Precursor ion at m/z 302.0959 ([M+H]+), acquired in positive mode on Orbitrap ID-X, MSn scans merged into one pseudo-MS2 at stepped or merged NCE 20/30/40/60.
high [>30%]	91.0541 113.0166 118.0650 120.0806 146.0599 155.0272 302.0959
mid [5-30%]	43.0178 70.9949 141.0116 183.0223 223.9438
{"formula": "C15H15N3O2S", "diagnostic_ions": "91.0541 = benzyl/tropylium", "smiles": "CC(=O)Nc1nc(CC(=O)N2CCc3ccccc32)cs1"}
